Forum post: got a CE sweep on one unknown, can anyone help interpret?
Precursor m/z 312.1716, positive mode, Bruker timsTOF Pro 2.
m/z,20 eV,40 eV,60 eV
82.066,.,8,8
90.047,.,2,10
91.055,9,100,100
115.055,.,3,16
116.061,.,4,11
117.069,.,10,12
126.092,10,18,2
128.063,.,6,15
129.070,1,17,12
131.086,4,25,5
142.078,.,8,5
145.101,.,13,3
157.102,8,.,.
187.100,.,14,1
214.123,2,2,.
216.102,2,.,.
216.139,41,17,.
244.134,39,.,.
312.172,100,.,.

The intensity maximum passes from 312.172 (C18H22N3O2+) at low energy to 91.055 (C7H7+) at high energy.
1. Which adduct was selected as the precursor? [M+H]+
2. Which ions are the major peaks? 244.134 C15H18NO2+, 216.139 C14H18NO+, 187.100 C12H13NO+, 126.092 C7H12NO+, 91.055 C7H7+, 90.047 C7H6+
3. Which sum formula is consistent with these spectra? C18H21N3O2
4. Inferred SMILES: O=C(c1ccc(Cn2ccnc2)cc1)N1CCOCC1C1CC1
